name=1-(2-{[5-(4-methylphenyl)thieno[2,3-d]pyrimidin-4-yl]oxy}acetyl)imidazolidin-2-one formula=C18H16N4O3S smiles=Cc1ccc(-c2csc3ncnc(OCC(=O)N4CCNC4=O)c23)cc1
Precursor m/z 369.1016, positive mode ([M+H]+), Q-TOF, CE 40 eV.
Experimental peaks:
faint, ≤ 5 %	99.056, 181.076, 185.042, 194.085, 228.048, 240.036, 243.059
moderate, 5–30 %	127.051, 198.038, 200.054, 212.054, 227.064, 283.054
intense, > 30 %	225.049, 255.060
